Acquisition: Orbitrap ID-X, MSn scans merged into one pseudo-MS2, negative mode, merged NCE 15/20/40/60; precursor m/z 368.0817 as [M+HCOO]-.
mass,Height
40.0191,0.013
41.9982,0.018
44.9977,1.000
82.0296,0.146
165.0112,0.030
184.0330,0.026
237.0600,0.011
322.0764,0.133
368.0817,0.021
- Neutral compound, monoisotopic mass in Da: 323.0837
- Which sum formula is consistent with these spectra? C15H15ClFN3O2
- Annotated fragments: 322.0764 C15H14ClFN3O2-, 82.0296 C4H4NO-
- Give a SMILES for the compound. C(NC(=O)NC1CC1c1ccc(Cl)c(F)c1)c1cc(C)on1
